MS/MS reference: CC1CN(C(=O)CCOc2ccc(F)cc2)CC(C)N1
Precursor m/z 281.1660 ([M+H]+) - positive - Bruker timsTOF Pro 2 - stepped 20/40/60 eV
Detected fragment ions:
mz <- c(95.0298, 97.0455, 98.0970, 112.0763, 115.1236, 125.0402, 166.0670, 167.0512, 169.1340, 224.1091, 264.1406, 281.1665)
ab <- c(31, 12, 12, 6, 68, 25, 5, 9, 25, 35, 21, 100)
ann <- c("C6H4F+", "C6H6F+", "C6H12N+", "C6H10NO+", "C6H15N2+", "C7H6FO+", "C9H9FNO+", "C9H8FO2+", "C9H17N2O+", "C12H15FNO2+", "C15H19FNO2+", "C15H22FN2O2+")
